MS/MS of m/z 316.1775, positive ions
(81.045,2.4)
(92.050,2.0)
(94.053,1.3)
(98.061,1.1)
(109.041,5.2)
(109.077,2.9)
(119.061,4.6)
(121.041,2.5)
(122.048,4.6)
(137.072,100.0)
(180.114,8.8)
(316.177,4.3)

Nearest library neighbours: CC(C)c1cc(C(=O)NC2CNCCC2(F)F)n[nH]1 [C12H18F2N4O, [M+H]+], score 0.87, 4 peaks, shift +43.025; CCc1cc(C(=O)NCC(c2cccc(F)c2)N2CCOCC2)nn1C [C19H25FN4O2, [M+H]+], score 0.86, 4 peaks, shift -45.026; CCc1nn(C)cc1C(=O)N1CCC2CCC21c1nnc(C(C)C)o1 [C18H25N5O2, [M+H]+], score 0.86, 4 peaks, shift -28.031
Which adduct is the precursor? [M+H]+
What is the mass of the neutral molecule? 315.1695
Candidate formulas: C10H27Cl2N7 (-0.9 ppm), C13H22FN5O3 (-1.4 ppm), C16H21N5O2 (+2.2 ppm); 24 CHNOPSFCl formulas within 10 ppm
Top-ranked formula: C16H21N5O2
Assign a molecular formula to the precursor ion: C16H22N5O2+
Functional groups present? amide; pyrrolidine; pyrazole
Propose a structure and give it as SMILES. CC(C)c1[nH]ncc1C(=O)N1CCC(c2nc(C3CC3)no2)C1
MS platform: Bruker timsTOF Pro 2
Collision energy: stepped 20/40/60 eV
CCS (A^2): 174.5
